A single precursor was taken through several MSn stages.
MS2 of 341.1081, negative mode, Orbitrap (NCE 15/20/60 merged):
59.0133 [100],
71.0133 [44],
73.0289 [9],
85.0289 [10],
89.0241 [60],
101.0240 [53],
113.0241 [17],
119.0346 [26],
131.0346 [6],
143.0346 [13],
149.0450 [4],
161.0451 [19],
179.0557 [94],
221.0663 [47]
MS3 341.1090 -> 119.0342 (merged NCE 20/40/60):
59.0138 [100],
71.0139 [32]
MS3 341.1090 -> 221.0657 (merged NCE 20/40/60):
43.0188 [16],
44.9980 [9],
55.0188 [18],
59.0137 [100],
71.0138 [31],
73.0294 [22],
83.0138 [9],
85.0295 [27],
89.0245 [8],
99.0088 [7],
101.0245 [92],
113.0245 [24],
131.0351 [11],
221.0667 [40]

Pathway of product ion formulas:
C12H21O11- -(C8H14O7)-> C4H7O4-
C12H21O11- -(C4H8O4)-> C8H13O7-
1. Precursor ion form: [M-H]-
2. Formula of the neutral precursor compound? C12H22O11
3. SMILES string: OCC1OC(OCC2OC(O)(CO)C(O)C2O)C(O)C(O)C1O
4. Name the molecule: 6-O-alpha-D-glucopyranosyl-beta-D-fructofuranose
